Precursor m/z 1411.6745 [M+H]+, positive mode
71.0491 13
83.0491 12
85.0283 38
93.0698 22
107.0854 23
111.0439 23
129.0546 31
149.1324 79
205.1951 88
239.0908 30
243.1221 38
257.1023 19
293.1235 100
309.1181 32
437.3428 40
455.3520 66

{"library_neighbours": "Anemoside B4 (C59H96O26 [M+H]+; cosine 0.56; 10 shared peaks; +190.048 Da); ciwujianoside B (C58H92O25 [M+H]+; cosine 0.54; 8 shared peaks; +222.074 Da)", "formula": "C66H106O32", "class": "Lipids and lipid-like molecules > Prenol lipids > Terpene glycosides", "smiles": "CC1OC(OC2C(C)OC(OC3C(OC(=O)C45CCC(C)(C)CC4C4=CCC6C7(C)CCC(OC8OC(C(=O)O)C(O)C(O)C8OC8OC(CO)C(O)C(OC9OC(C)C(O)C(O)C9O)C8O)C(C)(CO)C7CCC6(C)C4(C)CC5)OC(CO)C(O)C3O)C(O)C2O)C(O)C(O)C1O", "instrument": "Orbitrap ID-X, MSn scans merged into one pseudo-MS2", "collision_energy": "merged NCE 15/20/40/60"}
